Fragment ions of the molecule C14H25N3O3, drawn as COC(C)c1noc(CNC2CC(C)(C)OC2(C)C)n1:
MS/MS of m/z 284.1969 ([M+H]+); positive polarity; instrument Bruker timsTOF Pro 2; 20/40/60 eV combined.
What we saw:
65.0383 <12%>
69.0701 <6%>
79.0561 <6%>
80.0508 <15%>
82.0659 <11%>
97.1024 <8%>
98.0980 <7%>
100.0763 <47%>
100.0905 <8%>
109.1038 <32%>
124.0843 <6%>
127.1143 <19%>
138.1260 <39%>
156.1403 <100%>
159.1012 <11%>
170.0911 <8%>
210.1225 <10%>
228.1320 <32%>
229.1399 <32%>
CCS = 170.4
